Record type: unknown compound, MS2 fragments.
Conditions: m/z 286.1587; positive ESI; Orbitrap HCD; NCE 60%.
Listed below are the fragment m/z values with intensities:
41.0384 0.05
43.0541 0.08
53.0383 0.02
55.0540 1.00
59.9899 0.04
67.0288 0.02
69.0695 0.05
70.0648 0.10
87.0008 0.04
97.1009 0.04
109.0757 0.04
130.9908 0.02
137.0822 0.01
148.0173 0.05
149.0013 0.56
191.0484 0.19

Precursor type [M+H]+; M(neutral) = 286.1587 - 1.0073 = 285.1514 Da.
Candidates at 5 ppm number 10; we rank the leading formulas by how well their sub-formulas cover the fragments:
C13H23N3O2S +1.1 ppm, 67%
C11H17F2N7 +0.3 ppm, 63%
C11H25FNO4P +3.2 ppm, 62%
m/z 59.9899 cannot arise from C11H17F2N7, but from C13H23N3O2S it is readily CH2NS+.
With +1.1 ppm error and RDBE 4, C13H23N3O2S fits the fragments better than the alternatives.
Product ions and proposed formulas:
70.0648 C4H8N+, loss of C9H16N2O2S
69.0695 C5H9+, loss of C8H15N3O2S
55.0540 C4H7+, loss of C9H17N3O2S
43.0541 C3H7+, loss of C10H17N3O2S
41.0384 C3H5+, loss of C10H19N3O2S
Fragment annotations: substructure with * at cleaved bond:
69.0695 *CCC(*)(C)C
55.0540 *CC(*)(C)C
This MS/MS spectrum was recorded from CC(C)n1cnc(S(=O)(=O)NC2CCCC2(C)C)c1, which has the formula C13H23N3O2S.
